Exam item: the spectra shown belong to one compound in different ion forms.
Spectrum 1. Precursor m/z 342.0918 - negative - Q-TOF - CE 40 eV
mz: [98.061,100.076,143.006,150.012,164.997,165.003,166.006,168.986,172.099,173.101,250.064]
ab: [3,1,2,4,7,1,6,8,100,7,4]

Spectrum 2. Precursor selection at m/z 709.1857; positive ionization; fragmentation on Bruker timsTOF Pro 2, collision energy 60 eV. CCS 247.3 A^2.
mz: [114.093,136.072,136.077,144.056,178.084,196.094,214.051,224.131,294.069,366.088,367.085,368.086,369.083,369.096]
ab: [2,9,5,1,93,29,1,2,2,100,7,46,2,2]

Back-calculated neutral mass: 343.0991 from 342.0918 as [M-H]-, 343.0982 from 709.1857 as [2M+Na]+.
1. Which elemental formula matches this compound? C16H19ClFNO4
2. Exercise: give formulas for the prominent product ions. from the [M-H]- precursor, 250.064 C13H13ClNO2-, 172.099 C8H14NO3-, 168.986 C8H3ClFO-, 166.006 C8H5ClNO-, 98.061 C5H8NO-
3. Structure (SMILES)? O=C(O)CCN(CC1CCCO1)C(=O)Cc1c(F)cccc1Cl
